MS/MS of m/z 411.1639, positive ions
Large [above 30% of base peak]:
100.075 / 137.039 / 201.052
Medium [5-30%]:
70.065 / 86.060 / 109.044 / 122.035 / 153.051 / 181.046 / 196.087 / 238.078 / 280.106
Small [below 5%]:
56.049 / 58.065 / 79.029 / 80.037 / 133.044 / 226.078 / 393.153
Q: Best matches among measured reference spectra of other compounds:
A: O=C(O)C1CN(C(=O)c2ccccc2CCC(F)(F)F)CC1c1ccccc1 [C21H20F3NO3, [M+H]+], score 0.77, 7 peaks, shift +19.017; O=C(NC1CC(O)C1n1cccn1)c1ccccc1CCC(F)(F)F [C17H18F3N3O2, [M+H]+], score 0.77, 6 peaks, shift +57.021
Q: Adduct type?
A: [M+H]+
Q: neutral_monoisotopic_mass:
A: 410.1566
Q: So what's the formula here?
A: C19H21F3N4O3
Q: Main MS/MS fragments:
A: 280.106 C14H13F3N3+, 201.052 C10H8F3O+, 196.087 C12H10N3+, 181.046 C10H7F2O+, 153.051 C9H7F2+, 100.075 C5H10NO+, 86.060 C4H8NO+, 70.065 C4H8N+
Q: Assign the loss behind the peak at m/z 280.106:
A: C5H9NO3
Q: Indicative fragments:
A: 100.075 = methylene-morpholinium
Q: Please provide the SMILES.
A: FC(F)(F)CCc1ccccc1C(=O)Nc1ccn(CC(=O)N2CCOCC2)n1
Q: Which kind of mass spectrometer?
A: Orbitrap ID-X
Q: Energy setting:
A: NCE 60%
